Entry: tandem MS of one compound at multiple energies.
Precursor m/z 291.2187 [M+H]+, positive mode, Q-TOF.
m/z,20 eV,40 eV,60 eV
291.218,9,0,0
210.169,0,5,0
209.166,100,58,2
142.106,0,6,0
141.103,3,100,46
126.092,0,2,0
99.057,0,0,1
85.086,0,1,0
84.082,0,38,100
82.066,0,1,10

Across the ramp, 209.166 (C12H21N2O+) is the base peak at the low end and 84.082 (C5H10N+) at the high end.
FRAGMENTS: 209.166 C12H21N2O+; 141.103 C7H13N2O+; 84.082 C5H10N+; 82.066 C5H8N+
FORMULA: C16H26N4O
SMILES: c1cn(CC2CCCN2C(=O)N(C)C2CCCC2)c(C)n1
